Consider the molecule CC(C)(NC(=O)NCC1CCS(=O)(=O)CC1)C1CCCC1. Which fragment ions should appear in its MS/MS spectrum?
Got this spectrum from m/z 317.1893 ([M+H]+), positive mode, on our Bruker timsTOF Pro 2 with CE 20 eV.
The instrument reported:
- S, >30%: 164.075 [C6H14NO2S+]
- M, 5-30%: 317.191 [C15H29N2O3S+], 207.080 [C7H15N2O3S+], 190.054 [C7H12NO3S+], 166.071, 147.048 [C6H11O2S+], 111.117 [C8H15+]
- W, <5%: 69.070 [C5H9+]
Collision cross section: 177.5
